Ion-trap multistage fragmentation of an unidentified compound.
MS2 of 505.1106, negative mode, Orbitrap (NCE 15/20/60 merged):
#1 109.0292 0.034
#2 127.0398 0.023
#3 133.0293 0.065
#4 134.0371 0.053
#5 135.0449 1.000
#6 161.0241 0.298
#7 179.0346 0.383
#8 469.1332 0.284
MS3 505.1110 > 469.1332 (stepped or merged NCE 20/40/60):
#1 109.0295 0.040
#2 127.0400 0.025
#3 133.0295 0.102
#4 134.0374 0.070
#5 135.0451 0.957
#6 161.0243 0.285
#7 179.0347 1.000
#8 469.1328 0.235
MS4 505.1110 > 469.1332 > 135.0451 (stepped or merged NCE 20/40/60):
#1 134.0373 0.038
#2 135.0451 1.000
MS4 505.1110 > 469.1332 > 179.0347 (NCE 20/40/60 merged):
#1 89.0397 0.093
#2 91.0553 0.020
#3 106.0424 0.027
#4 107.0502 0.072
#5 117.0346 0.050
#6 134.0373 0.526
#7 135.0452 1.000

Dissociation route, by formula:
C21H26ClO12- -(ClH)-> C21H25O12- -(C13H18O10)-> C8H7O2-
C21H26ClO12- -(ClH)-> C21H25O12- -(C12H18O8)-> C9H7O4-
Question: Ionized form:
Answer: [M+Cl]-
Question: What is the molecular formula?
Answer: C21H26O12
Question: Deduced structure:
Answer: O=C(C=Cc1ccc(O)c(O)c1)OC1C(O)C=CC(OC2OC(CO)C(O)C(O)C2O)C1O
